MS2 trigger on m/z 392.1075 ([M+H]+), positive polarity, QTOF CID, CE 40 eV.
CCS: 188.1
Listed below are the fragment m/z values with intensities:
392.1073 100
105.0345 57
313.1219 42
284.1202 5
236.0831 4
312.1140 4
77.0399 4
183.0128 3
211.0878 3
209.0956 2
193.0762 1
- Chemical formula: C21H17N3O3S
- Propose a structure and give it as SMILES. CS(=O)(=O)c1cccc(C(=O)Nc2cccc(-c3nc4ccccc4[nH]3)c2)c1
